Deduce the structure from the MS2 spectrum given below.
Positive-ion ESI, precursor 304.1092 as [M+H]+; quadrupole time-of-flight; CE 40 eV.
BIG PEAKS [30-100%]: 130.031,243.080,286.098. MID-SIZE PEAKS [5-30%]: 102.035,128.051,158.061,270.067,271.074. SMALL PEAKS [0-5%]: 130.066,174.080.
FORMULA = C18H13N3O2
SMILES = COc1ccnc2c(NC(=O)c3ccc(C#N)cc3)cccc12
